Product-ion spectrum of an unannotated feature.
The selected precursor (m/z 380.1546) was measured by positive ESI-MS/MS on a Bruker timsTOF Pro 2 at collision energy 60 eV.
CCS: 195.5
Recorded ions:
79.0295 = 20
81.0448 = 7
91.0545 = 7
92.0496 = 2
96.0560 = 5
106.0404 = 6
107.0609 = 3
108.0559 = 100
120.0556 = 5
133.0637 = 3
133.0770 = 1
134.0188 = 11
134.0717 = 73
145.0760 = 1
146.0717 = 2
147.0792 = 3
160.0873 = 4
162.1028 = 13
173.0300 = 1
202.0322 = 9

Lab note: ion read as [M+H]+, so M = 380.1546 - 1.0073 = 379.1473 Da.
Mass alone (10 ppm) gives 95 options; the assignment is C20H21N5OS, error +1.7 ppm, RDBE 13.
Peak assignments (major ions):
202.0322 C11H8NOS+, loss of C9H14N4
162.1028 C9H12N3+, loss of C11H10N2OS
134.0717 C7H8N3+, loss of C13H14N2OS
108.0559 C5H6N3+, loss of C15H16N2OS
79.0295 C4H3N2+, loss of C16H19N3OS
Here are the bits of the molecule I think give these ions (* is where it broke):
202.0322 *C(=O)c1csc(Cc2ccccc2)n1
162.1028 *C1CCN(c2ncccn2)CC1
79.0295 *c1ncccn1
Hence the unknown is O=C(NC1CCN(c2ncccn2)CC1)c1csc(Cc2ccccc2)n1, corresponding to C20H21N5OS.
